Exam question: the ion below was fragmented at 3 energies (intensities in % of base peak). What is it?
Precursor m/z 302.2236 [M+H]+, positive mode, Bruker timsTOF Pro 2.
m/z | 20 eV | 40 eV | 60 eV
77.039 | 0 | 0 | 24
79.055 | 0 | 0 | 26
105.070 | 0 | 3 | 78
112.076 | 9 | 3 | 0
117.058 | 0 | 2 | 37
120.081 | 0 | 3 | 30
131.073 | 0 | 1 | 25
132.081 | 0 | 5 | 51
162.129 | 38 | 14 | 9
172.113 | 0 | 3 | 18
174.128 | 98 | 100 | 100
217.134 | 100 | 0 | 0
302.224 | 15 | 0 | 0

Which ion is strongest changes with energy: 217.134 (C13H17N2O+) at the low end, 174.128 (C12H16N+) at the high end.
Question: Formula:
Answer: C18H27N3O
Question: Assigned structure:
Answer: Cc1ccc(CNC(=O)N(C)C2CCC2)c(N2CCCC2)c1
